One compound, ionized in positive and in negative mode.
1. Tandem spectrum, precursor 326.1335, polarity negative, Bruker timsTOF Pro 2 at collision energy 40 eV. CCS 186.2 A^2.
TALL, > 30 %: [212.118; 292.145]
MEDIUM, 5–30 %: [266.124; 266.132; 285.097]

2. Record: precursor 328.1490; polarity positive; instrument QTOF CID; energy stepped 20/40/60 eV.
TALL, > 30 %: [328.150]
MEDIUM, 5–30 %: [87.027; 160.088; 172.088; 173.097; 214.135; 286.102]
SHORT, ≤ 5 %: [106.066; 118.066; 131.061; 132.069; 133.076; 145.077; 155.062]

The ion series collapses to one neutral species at 327.1408 from 326.1335 as [M-H]-; 327.1417 from 328.1490 as [M+H]+.
Q: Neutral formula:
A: C18H21N3OS
Q: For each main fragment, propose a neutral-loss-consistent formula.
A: from the [M+H]+ precursor, 286.102 C15H16N3OS+; 214.135 C13H16N3+; 172.088 C10H10N3+; 160.088 C9H10N3+; 87.027 C4H7S+
Q: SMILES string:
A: O=C(Nc1cc(CC2CC2)nn1-c1ccccc1)C1CCCS1
